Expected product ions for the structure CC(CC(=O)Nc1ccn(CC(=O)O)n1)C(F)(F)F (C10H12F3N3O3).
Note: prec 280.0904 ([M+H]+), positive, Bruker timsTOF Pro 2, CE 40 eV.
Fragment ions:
{79.030, 3}
{81.045, 4}
{91.036, 15}
{94.040, 3}
{96.056, 100}
{106.040, 2}
{107.049, 4}
{138.047, 10}
{142.062, 9}
{152.046, 11}
{165.054, 2}
{192.078, 15}
{216.076, 36}
{234.086, 5}
{262.080, 26}
CCS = 158.3
